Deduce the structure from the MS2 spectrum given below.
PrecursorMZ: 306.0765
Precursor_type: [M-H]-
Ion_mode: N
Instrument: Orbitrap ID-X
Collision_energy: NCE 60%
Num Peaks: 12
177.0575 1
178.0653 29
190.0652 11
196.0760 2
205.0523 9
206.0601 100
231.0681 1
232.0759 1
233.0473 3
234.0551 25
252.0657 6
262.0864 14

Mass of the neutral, [M-H]- basis: 306.0765 + 1.0073 = 307.0838 Da
My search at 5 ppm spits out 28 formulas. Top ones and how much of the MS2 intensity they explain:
C8H11F2N7O4 -0.9 ppm, 100%
C10H14F5NO4 -1.7 ppm, 99%
C18H13NO4 -2.2 ppm, 100%
C9H15FN5O4P -2.6 ppm, 96%
Equal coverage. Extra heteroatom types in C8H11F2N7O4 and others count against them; C18H13NO4 stands (-2.2 ppm, RDBE 13).
Key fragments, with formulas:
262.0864 C17H12NO2-, loss of carbon dioxide (CO2)
252.0657 C15H10NO3-, loss of C3H2O
234.0551 C15H8NO2-, loss of C3H4O2
206.0601 C14H8NO-, loss of C4H4O3
190.0652 C14H8N-, loss of C4H4O4
Cleaved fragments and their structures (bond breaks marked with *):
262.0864 *c1cc(-c2ccc3c(c2)OCCO3)nc2ccccc12
Candidate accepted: c1cc2c(cc1-c1cc(C(=O)O)c3ccccc3n1)OCCO2, C18H13NO4.
